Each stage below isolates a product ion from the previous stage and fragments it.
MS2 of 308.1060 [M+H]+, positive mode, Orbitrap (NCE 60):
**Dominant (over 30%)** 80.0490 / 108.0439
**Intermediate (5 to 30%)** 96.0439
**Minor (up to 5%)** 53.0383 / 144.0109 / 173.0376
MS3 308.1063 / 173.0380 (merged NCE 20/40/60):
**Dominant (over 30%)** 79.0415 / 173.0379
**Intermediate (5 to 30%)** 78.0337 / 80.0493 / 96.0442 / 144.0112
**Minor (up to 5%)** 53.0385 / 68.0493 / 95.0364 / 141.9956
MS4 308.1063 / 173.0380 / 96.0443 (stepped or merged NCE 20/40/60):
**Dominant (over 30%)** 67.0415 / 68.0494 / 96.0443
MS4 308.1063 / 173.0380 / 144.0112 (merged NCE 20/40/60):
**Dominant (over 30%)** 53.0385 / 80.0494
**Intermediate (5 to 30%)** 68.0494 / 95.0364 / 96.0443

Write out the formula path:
C14H18N3O3S+, minus C8H9NO gives C6H9N2O2S+, minus CH3NOS gives C5H6NO+
C14H18N3O3S+, minus C8H9NO gives C6H9N2O2S+, minus CH3N gives C5H6NO2S+
What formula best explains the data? C14H17N3O3S
Deduced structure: CCOc1ncccc1CN(C)S(=O)(=O)c1cccnc1
Proper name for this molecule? N-[(2-ETHOXYPYRIDIN-3-YL)METHYL]-N-METHYLPYRIDINE-3-SULFONAMIDE
